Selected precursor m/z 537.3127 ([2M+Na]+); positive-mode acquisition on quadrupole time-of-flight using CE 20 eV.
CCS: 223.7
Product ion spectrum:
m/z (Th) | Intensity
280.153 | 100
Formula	C13H23NO4
Precursor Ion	C26H46N2NaO8+
Fragments	280.153 C13H23NNaO4+
